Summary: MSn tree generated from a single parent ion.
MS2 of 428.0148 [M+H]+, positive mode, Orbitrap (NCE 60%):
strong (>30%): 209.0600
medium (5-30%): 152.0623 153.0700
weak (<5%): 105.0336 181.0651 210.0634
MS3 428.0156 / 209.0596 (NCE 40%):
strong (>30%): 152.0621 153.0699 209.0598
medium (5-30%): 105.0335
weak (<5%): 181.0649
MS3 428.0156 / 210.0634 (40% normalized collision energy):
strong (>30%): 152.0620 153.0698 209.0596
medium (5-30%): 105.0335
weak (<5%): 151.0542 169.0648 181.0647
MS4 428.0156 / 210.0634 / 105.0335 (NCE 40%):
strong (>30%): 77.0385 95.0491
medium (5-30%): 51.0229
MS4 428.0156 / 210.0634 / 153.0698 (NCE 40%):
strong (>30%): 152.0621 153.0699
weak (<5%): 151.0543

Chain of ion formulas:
C20H15INO2+, minus C6H6IN gives C14H9O2+
Suggest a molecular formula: C20H14INO2. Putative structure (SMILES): O=C1c2ccccc2C(O)(c2ccccc2)N1c1ccc(I)cc1.
